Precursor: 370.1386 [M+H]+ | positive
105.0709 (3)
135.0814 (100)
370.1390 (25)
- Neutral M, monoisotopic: 369.1300
- Candidate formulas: C14H28ClN3O2S2 (+0.5 ppm), C17H18F3N3O3 (+3.5 ppm), C13H24ClF4NO4 (-4.5 ppm); 93 CHNOPSFCl formulas within 10 ppm
- Suggest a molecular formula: C17H18F3N3O3
- What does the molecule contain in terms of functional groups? amide, methoxy, benzene ring, trifluoromethyl
- Output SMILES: COc1ccccc1CCN(C)C(=O)c1ccc(OCC(F)(F)F)nn1
- Instrument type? Bruker timsTOF Pro 2
- Energy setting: 20 eV
- CCS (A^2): 175.6
